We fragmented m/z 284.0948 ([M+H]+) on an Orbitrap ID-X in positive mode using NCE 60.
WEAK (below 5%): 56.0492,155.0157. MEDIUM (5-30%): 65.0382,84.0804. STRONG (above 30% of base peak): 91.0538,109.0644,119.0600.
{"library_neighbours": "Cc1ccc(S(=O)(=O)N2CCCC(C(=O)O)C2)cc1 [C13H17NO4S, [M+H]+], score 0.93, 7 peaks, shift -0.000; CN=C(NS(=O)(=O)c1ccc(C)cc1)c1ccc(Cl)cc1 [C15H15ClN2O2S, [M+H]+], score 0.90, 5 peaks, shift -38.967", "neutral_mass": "283.0878", "formula": "C13H17NO4S", "precursor_ion": "C13H18NO4S+", "smiles": "Cc1ccc(S(=O)(=O)N2CCCCC2C(=O)O)cc1"}
